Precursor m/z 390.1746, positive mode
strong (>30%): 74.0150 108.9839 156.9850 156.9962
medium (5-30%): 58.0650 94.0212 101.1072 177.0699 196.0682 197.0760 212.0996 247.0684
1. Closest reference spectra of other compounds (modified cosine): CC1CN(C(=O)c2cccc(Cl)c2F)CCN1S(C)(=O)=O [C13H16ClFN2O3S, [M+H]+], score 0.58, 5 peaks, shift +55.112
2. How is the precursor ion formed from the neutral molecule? [M+H]+
3. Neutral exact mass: 389.1670
4. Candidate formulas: C21H25ClFN3O (+0.8 ppm), C12H29FN5O4PS (+2.9 ppm), C11H25F2N7O4S (+4.2 ppm); 44 CHNOPSFCl formulas within 5 ppm
5. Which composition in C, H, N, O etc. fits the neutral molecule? C21H25ClFN3O
6. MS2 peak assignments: 156.9850 C7H3ClFO+, 108.9839 C6H2Cl+, 101.1072 C5H13N2+, 94.0212 C6H3F+, 58.0650 C3H8N+
7. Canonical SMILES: Cc1ccc(C(CNC(=O)c2c(F)cccc2Cl)N2CCN(C)CC2)cc1
8. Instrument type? Orbitrap ID-X, MSn scans merged into one pseudo-MS2
9. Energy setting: NCE 20/30/40/60 merged
